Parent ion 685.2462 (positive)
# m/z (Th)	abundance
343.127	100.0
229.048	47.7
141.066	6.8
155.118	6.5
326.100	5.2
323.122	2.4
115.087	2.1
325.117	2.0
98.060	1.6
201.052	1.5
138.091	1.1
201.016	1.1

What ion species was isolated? [2M+H]+. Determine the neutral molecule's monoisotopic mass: 342.1191. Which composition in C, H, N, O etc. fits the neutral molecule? C16H17F3N2O3. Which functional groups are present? amide; lactam; benzene ring; trifluoromethyl. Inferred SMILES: C=CCOc1ccc(C(F)(F)F)cc1C(=O)NC1CCC(=O)NC1. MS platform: Bruker timsTOF Pro 2. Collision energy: 40 eV. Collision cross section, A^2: 235.8.
